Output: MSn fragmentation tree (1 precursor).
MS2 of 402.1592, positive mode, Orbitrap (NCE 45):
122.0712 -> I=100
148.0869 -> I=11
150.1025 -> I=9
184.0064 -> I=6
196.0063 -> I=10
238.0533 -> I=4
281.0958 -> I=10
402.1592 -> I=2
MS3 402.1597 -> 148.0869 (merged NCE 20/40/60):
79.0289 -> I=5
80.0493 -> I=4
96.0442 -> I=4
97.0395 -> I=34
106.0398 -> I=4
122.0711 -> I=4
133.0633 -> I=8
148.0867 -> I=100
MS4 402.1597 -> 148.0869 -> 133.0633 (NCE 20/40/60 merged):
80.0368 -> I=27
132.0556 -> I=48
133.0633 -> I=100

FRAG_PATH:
C19H24N5O3S+ -(C11H14N2O3S)-> C8H10N3+ -(CH3)-> C7H7N3+
ADDUCT: [M+H]+
FORMULA: C19H23N5O3S
NAME: Ipsapirone
SMILES: O=C1c2ccccc2S(=O)(=O)N1CCCCN1CCN(c2ncccn2)CC1
